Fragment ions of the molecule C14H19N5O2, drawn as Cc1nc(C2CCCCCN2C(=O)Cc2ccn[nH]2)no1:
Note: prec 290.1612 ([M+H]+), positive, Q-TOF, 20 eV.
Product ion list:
m/z | Intensität
---: | ---:
290.1618 | 72.9
248.1522 | 2.5
231.1240 | 3.4
230.1400 | 6.1
206.1295 | 55.8
182.1294 | 100.0
140.1187 | 2.9
109.0402 | 4.1
98.0969 | 86.7
81.0450 | 8.4
